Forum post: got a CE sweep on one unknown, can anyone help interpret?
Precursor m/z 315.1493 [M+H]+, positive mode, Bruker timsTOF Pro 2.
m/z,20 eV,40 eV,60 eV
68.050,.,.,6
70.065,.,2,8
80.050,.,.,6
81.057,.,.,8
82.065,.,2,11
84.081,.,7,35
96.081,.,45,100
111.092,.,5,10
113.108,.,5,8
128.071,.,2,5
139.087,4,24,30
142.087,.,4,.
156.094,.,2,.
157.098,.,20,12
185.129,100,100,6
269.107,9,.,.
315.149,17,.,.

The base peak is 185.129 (C9H17N2O2+) when the collision energy is low and 96.081 (C6H10N+) when it is high.
Q: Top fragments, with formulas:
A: 185.129 C9H17N2O2+; 157.098 C7H13N2O2+; 139.087 C7H11N2O+; 111.092 C6H11N2+; 96.081 C6H10N+; 84.081 C5H10N+; 82.065 C5H8N+
Q: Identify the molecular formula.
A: C13H22N4O3S
Q: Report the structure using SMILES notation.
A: CCOC(=O)NC1CCCN(Cc2nnc(OCC)s2)C1
